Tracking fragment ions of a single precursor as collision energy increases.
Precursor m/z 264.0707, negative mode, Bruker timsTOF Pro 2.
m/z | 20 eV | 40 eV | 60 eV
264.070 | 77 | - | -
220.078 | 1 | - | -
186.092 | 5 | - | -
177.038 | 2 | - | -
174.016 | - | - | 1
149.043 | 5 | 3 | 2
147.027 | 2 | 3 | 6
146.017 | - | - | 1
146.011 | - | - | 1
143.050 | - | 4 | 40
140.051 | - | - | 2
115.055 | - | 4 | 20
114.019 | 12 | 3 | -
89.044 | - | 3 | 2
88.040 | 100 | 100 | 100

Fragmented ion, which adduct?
[M-H]-
Peak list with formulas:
143.050 C10H7O-; 115.055 C9H7-; 114.019 C4H4NO3-; 88.040 C3H6NO2-
What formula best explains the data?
C13H15NO3S
Please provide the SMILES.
CC(NC(=O)C1SCCc2ccccc21)C(=O)O
Name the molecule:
(2R)-2-[(3,4-dihydro-1H-2-benzothiopyran-1-yl)formamido]propanoic acid
